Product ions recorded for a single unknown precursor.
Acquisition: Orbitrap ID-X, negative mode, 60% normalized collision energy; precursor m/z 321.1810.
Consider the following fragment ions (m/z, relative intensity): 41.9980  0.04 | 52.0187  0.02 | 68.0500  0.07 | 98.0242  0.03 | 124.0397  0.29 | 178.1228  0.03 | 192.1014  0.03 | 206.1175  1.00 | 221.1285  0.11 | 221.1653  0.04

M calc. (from [M-H]-): 321.1810 + 1.0073 = 322.1883 Da
The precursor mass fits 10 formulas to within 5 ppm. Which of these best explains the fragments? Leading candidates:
C11H27N6O3P +0.2 ppm, 100%
C10H23FN8O3 +1.7 ppm, 100%
C17H26N2O4 -3.0 ppm, 100%
C15H25F3N2O2 +4.5 ppm, 32%
Parsimony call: C17H26N2O4 (-3.0 ppm, RDBE 6) beats C11H27N6O3P, which covers the fragments equally but needs more heteroatom kinds.
Fragment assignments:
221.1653 C13H21N2O-, loss of C4H4O3
221.1285 C12H17N2O2-, loss of C5H8O2
206.1175 C12H16NO2-, loss of C5H9NO2
178.1228 C11H16NO-, loss of C6H9NO3
124.0397 C6H6NO2-, loss of C11H19NO2
68.0500 C4H6N-, loss of C13H19NO4
41.9980 CNO-, loss of C16H25NO3; cyanate
Annotated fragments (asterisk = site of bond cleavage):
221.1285 *N1C(=O)C2CC3CCCCC3N2C(=O)C1C
206.1175 *C(=O)C1CC2CCCCC2N1C(=O)C(*)C
178.1228 *C(C)C(=O)N1C(*)CC2CCCCC21
The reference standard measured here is Perindoprilat Lactam A, C17H26N2O4, CC1C(=O)N2C(CC3CCCCC32)C(=O)N1C(CCC)C(=O)O.
